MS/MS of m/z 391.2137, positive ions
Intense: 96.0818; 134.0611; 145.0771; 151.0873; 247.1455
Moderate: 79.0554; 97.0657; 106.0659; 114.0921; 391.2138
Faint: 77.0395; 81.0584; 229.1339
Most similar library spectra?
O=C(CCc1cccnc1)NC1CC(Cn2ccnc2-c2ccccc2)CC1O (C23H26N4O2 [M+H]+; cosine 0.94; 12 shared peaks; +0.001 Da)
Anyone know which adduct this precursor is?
[M+H]+
Give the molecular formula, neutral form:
C23H26N4O2
For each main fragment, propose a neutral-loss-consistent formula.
151.0873 C8H11N2O+; 145.0771 C9H9N2+; 134.0611 C8H8NO+
Notes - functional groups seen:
amide; alcohol; benzene ring; pyridine; imidazole
In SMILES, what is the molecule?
Cc1cncc(CC(=O)NC2CC(Cn3ccnc3-c3ccccc3)CC2O)c1
Which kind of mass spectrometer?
Bruker timsTOF Pro 2
Collision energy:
40 eV
Collision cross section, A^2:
197.2
